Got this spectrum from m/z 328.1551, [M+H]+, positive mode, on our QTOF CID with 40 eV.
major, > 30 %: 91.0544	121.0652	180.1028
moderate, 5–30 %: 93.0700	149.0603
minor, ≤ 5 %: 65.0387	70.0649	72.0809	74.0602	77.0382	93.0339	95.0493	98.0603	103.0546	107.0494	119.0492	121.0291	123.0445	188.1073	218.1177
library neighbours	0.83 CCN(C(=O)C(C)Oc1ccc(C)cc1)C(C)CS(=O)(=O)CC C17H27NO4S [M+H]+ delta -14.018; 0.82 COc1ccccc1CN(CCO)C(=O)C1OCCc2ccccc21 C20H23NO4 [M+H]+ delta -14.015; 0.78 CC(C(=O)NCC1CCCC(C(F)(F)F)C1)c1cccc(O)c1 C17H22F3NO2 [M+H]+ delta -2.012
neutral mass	327.1471
formula	C19H21NO4
smiles	COc1ccccc1CC(=O)N(C)CC1COc2ccccc2O1
